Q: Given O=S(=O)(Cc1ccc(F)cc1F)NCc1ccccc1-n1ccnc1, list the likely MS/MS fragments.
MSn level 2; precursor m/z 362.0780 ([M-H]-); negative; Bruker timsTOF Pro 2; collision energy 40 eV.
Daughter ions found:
# peak_mz  INTENSITY  ion
218.093  100
107.060  67
188.083  60
143.060  46  C9H7N2-
174.068  29
190.098  15
190.103  12
134.041  7
Collision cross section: 185.1
